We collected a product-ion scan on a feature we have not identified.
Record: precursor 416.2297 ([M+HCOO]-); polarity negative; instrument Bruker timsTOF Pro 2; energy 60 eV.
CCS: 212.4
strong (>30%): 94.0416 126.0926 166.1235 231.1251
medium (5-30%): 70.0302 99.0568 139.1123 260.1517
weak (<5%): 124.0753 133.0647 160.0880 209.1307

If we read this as [M+HCOO]-, the neutral should be 416.2297 - 44.9982 = 371.2315 Da.
Elemental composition C20H29N5O2 (-1.7 ppm, RDBE 9), picked from 31 formulas within 10 ppm.
Fragment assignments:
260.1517 C13H18N5O-, loss of C8H12O3
231.1251 C12H15N4O-, loss of C9H15NO3
166.1235 C10H16NO-, loss of C11H14N4O3
160.0880 C9H10N3-, loss of C12H20N2O4
139.1123 C9H15O-, loss of C12H15N5O3
126.0926 C7H12NO-, loss of C14H18N4O3
99.0568 C4H7N2O-, loss of C17H23N3O3
94.0416 C4H4N3-, loss of C17H26N2O4
70.0302 C3H4NO-, loss of C18H26N4O3
Substructure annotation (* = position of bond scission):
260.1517 *N1CC(C(=O)NC2CCCN(c3cccnn3)C2)C1
166.1235 *C1CN(C(=O)C2CCCCC2)C1
160.0880 *C1CCCN(c2cccnn2)C1
126.0926 *N(*)C(=O)C1CCCCC1
Result: 1-cyclohexanecarbonyl-N-[1-(pyridazin-3-yl)piperidin-3-yl]azetidine-3-carboxamide | C20H29N5O2 | O=C(NC1CCCN(c2cccnn2)C1)C1CN(C(=O)C2CCCCC2)C1
